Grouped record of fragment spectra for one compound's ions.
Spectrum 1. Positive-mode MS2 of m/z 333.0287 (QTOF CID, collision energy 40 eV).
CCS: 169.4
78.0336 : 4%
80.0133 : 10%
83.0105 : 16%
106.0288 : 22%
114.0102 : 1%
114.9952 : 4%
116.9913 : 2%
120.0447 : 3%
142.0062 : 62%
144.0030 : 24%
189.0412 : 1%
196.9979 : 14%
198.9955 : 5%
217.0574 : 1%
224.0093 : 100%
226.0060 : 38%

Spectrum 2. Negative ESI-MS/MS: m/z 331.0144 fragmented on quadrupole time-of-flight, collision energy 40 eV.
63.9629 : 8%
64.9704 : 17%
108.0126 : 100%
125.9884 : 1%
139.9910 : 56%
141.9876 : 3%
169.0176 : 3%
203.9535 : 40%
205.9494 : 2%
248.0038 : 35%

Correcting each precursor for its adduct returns 332.0214 from 333.0287 as [M+H]+, 332.0217 from 331.0144 as [M-H]-.
- Which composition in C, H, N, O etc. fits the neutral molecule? C10H12ClF3N2O3S
- Top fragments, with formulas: from the [M-H]- precursor, 203.9535 C6H3ClNO3S-; 139.9910 C6H3ClNO-; 108.0126 C2H6NO2S-; 64.9704 HO2S-; 63.9629 O2S-
- Top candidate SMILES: CN(C)S(=O)(=O)Nc1ccc(OCC(F)(F)F)c(Cl)c1
